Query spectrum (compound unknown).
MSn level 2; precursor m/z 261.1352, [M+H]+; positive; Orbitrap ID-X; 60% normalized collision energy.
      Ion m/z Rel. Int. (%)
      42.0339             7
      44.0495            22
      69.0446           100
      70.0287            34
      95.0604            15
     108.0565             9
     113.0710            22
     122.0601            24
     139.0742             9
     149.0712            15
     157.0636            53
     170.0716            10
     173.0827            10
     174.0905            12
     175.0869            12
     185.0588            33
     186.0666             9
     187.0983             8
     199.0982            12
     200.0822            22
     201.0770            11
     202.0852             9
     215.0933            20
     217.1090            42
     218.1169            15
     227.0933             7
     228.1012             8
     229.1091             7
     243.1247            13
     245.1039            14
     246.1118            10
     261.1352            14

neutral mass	260.1273
precursor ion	C13H17N4O2+
fragments	245.1039 C12H13N4O2+, 243.1247 C13H15N4O+, 217.1090 C11H13N4O+, 215.0933 C11H11N4O+, 200.0822 C11H10N3O+, 157.0636 C9H7N3+, 122.0601 C7H8NO+, 44.0495 C2H6N+
neutral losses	H2O (water) to 243.1247
formula	C13H16N4O2
rdbe	8
class	Benzene and substituted derivatives / Aniline and substituted anilines
groups	alcohol, methoxy, aniline nitrogen, benzene ring, pyrimidine
smiles	COc1ccc(Nc2nccc(NCCO)n2)cc1
name	Cardiogenol C
